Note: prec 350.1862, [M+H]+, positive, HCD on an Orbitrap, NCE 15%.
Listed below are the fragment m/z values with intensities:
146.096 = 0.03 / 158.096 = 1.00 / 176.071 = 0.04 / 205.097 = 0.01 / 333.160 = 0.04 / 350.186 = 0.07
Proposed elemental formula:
C21H23N3O2
Assigned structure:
Cc1[nH]c2ccccc2c1CCNCc1ccc(C=CC(=O)NO)cc1
Compound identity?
Panobinostat
